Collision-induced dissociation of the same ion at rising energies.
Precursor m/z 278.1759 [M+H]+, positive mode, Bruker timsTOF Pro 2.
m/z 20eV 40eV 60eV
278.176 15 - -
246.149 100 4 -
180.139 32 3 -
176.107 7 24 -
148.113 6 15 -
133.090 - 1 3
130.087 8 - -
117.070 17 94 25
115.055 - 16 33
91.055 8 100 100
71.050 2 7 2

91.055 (C7H7+) becomes the base peak at high energy, while 246.149 (C15H20NO2+) holds that role at low energy.
1. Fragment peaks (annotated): 246.149 C15H20NO2+; 180.139 C11H18NO+; 176.107 C11H14NO+; 148.113 C10H14N+; 117.070 C9H9+; 115.055 C9H7+; 91.055 C7H7+
2. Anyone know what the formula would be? C16H23NO3
3. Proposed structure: C1CCOC1C(=O)N(C)C(COC)Cc1ccccc1
4. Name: (2S)-N-(1-methoxy-3-phenylpropan-2-yl)-N-methyloxolane-2-carboxamide
